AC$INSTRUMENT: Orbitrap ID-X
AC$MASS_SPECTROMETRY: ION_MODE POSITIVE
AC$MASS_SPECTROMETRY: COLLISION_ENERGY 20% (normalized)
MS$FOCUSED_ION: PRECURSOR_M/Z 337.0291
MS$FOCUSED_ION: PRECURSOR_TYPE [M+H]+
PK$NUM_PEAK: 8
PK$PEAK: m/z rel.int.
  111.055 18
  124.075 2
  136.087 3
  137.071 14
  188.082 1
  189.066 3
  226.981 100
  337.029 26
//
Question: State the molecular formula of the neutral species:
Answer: C13H13BrN4O2
Question: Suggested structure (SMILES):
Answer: Cc1ccc(=O)n(CCNC(=O)c2cncc(Br)c2)n1
